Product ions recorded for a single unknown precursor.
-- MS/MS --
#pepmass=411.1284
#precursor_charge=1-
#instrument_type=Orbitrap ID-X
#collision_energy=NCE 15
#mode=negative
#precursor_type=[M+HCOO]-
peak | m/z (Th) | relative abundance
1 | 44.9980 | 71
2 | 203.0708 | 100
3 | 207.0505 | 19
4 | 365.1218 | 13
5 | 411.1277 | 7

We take [M+HCOO]-, so the intact neutral weighs 411.1284 - 44.9982 = 366.1302 Da.
My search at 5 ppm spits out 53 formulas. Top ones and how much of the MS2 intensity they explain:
C15H14N10O2 +0.2 ppm, 100%
C17H17F3N4O2 -0.4 ppm, 100%
C14H21ClF6N2 +1.2 ppm, 100%
C18H22O8 -3.5 ppm, 100%
Candidate C18H22O8 preferred (-3.5 ppm, RDBE 8); candidates such as C15H14N10O2 achieve the same coverage only with more heteroatom kinds.
Top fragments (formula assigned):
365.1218 C18H21O8-, loss of formic acid from the adduct (CH2O2)
207.0505 C7H11O7-, loss of C12H12O3
203.0708 C12H11O3-, loss of C7H12O7
44.9980 CHO2-, loss of C18H22O8
Fragment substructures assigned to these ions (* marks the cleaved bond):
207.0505 *C(=O)OC1OC(CO)C(O)C(O)C1O
203.0708 *OC(=O)c1ccc2c(c1)CC(C(=C)C)O2
All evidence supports C18H22O8 with the connectivity C=C(C)C1Cc2cc(C(=O)OC3OC(CO)C(O)C(O)C3O)ccc2O1.
Compound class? Organooxygen compounds / Carbohydrates and carbohydrate conjugates
